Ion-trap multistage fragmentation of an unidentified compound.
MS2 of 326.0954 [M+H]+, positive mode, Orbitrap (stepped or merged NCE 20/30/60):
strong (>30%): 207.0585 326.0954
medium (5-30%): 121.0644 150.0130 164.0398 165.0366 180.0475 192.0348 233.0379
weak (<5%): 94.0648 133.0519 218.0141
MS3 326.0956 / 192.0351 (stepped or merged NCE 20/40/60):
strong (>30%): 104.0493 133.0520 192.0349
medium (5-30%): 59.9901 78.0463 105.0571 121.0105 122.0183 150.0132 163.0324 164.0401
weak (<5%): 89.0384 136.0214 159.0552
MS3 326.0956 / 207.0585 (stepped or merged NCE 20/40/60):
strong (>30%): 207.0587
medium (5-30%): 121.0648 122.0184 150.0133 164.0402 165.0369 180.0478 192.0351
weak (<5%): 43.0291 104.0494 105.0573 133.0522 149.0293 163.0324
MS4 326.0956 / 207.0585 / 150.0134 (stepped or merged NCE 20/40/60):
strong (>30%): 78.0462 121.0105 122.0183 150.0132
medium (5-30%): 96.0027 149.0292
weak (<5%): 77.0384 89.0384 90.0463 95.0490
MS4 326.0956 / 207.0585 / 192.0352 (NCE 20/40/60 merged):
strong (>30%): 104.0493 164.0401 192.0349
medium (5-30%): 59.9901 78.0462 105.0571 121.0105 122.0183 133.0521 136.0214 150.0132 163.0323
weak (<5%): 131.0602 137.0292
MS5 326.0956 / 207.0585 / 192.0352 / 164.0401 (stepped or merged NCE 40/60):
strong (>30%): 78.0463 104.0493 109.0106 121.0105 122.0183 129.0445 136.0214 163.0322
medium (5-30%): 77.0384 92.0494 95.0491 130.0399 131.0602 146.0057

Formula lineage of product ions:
C17H16N3O2S+, minus C8H8NO gives C9H8N2OS+
C17H16N3O2S+, minus C7H5NO gives C10H11N2OS+, minus CH3 gives C9H8N2OS+, minus CO gives C8H8N2S+
formula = C17H15N3O2S
smiles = O=C(Nc1ccccc1)Nc1nc(-c2ccc(OC)cc2)cs1
